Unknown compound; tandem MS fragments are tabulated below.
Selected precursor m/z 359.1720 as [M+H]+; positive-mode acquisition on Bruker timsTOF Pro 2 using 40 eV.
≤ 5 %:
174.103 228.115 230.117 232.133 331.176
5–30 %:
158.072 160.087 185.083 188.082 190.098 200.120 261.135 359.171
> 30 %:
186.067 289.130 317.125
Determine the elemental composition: C18H22N4O4. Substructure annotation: carboxylic acid; amide; pyridine; morpholine; pyrazole. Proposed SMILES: C1(C(=O)O)CN(C(=O)c2cc(C3CC3)nc3c2cnn3C(C)C)CCO1.
